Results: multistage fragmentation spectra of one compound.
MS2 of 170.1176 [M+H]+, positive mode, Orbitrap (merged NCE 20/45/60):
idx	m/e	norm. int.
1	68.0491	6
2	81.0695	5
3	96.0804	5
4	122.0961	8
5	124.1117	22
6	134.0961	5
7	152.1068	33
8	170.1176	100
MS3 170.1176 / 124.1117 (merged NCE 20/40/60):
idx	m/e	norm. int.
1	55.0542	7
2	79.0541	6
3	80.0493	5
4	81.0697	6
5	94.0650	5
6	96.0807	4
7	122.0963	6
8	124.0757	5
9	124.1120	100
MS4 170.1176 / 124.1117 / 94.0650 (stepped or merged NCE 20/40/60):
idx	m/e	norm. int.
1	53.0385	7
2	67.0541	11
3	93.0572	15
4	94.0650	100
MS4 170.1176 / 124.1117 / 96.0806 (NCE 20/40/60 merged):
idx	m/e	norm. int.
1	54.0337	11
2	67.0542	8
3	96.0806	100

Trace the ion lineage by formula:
C9H16NO2+, minus CH2O2 gives C8H14N+, minus C2H6 gives C6H8N+
C9H16NO2+, minus CH2O2 gives C8H14N+, minus C2H4 gives C6H10N+
formula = C9H15NO2
smiles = O=C(O)C1CC2CCCCN2C1
name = octahydroindolizine-2-carboxylic acid
